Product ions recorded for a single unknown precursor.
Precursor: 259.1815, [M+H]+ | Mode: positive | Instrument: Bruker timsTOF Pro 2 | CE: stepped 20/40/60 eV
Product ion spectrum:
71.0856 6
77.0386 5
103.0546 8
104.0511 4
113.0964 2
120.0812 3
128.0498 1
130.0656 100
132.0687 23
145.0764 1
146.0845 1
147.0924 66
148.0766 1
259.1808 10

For [M+H]+ the neutral molecule weighs 259.1815 - 1.0073 = 258.1742.
My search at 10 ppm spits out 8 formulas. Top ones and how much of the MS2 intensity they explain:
C13H23FN2O2 -0.5 ppm, 6%
C14H27O2P -2.5 ppm, 4%
C15H27ClO -3.2 ppm, 4%
C16H22N2O +3.9 ppm, 98%
C9H19FN8 +9.9 ppm, 17%
Consensus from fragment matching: C16H22N2O (+3.9 ppm error, RDBE 7).
Fragment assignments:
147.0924 C9H11N2+, loss of C7H12O
132.0687 C8H8N2+, loss of C8H15O
130.0656 C9H8N+, loss of C7H15NO
77.0386 C6H5+, loss of C10H18N2O; phenyl
71.0856 C5H11+, loss of C11H12N2O
Matched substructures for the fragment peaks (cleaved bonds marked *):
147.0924 *Nc1c(C)[nH]c2ccccc12
132.0687 *Nc1c(*)[nH]c2ccccc12
130.0656 *c1c(C)[nH]c2ccccc12
71.0856 *C(C)(C)CC
Best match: 3,3-dimethyl-N-(2-methyl-1H-indol-3-yl)pentanamide (C16H22N2O), SMILES CCC(C)(C)CC(=O)Nc1c(C)[nH]c2ccccc12
